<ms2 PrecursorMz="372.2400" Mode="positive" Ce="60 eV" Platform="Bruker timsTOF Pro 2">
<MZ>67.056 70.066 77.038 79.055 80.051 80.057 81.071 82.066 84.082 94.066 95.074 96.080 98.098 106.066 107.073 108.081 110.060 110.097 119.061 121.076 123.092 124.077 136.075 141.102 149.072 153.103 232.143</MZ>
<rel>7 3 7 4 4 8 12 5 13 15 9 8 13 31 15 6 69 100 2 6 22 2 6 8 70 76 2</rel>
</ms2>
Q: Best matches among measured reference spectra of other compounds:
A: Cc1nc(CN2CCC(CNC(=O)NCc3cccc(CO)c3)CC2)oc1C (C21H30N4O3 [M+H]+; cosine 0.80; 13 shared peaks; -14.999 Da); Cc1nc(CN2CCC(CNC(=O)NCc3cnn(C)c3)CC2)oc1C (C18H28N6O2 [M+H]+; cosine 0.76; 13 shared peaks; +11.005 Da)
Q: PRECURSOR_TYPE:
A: [M+H]+
Q: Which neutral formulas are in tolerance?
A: C11H31FN9O2P (+1.3 ppm), C17H30FN5O3 (-1.5 ppm), C20H29N5O2 (+1.6 ppm), C20H37NOS2 (+2.9 ppm), C17H33N5O2S (-7.5 ppm); 30 CHNOPSFCl formulas within 10 ppm
Q: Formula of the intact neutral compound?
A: C20H29N5O2
Q: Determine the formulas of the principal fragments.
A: 153.103 C8H13N2O+; 149.072 C8H9N2O+; 110.097 C7H12N+; 110.060 C6H8NO+; 106.066 C7H8N+
Q: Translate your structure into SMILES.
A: N(CC1CCN(Cc2nc(C)c(C)o2)CC1)C(=O)NCc1ccncc1C
